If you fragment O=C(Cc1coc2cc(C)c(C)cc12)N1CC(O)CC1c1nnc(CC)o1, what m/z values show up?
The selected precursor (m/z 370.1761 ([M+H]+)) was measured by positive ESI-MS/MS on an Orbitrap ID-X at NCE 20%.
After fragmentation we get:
strong: m/z 187.0754
medium: m/z 68.0491 / 86.0597 / 184.1081
weak: m/z 370.1771
